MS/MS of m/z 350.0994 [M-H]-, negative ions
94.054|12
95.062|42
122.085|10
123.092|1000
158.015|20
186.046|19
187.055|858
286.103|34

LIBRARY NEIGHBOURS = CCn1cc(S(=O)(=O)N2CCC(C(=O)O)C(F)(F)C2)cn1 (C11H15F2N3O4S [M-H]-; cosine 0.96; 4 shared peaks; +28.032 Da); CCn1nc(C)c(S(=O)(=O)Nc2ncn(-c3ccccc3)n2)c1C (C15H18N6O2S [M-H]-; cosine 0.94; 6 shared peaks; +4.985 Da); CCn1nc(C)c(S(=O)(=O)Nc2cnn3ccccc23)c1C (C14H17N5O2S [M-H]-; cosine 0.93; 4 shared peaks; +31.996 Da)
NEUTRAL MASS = 351.1064
FORMULA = C13H19F2N3O4S
PRECURSOR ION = C13H18F2N3O4S-
FRAGMENTS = 187.055 C7H11N2O2S-; 123.092 C7H11N2-; 95.062 C5H7N2-
RDBE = 5
SMILES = CCn1nc(C)c(S(=O)(=O)N2CCC(C(=O)O)C(F)(F)C2)c1C
INSTRUMENT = Bruker timsTOF Pro 2
COLLISION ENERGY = 40 eV
CCS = 171.8
